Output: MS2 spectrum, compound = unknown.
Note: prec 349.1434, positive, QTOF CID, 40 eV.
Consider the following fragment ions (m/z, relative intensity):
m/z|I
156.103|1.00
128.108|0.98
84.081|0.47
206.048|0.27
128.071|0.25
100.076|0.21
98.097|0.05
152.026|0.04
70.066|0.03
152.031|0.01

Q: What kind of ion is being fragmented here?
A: [M+H]+
Q: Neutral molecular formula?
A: C17H21ClN4O2
Q: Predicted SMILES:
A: CCOC(=O)C1CCCN1Cc1nnc(-c2ccc(Cl)cc2)n1C
